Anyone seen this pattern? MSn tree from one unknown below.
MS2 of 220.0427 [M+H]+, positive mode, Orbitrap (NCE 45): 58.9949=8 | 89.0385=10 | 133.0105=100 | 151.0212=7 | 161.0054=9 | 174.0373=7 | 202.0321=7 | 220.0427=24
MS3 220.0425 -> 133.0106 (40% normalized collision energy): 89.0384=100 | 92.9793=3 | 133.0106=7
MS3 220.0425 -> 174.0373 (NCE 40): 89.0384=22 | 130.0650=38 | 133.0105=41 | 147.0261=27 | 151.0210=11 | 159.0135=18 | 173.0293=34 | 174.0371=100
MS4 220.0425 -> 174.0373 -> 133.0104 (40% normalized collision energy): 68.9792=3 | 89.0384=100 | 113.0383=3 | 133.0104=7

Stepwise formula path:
C11H10NO2S+ -(CH2O2)-> C10H8NS+ -(C2H3N)-> C8H5S+
What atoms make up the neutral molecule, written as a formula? C11H9NO2S. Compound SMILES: Cc1nc(C(=O)O)c(-c2ccccc2)s1.
